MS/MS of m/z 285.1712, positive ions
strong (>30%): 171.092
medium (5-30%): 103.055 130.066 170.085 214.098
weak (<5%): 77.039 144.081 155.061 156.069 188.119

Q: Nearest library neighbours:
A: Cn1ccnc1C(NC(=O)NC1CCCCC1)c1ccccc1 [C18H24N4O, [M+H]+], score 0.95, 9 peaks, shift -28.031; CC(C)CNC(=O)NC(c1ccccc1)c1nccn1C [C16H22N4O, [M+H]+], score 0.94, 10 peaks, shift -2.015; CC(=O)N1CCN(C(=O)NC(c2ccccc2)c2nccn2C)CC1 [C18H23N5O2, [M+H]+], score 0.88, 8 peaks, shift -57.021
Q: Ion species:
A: [M+H]+
Q: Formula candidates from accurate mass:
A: C16H20N4O (+0.7 ppm), C13H21FN4O2 (-3.3 ppm), C13H26F2O2S (+6.2 ppm), C10H25ClN4O3 (+8.5 ppm); 17 CHNOPSFCl formulas within 10 ppm
Q: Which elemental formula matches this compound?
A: C16H20N4O
Q: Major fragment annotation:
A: 214.098 C12H12N3O+, 171.092 C11H11N2+, 170.085 C11H10N2+
Q: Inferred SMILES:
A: Cn1ccnc1C(NC(=O)NCC1CC1)c1ccccc1
Q: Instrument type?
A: Bruker timsTOF Pro 2
Q: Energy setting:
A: 20/40/60 eV combined
Q: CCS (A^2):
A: 169.2
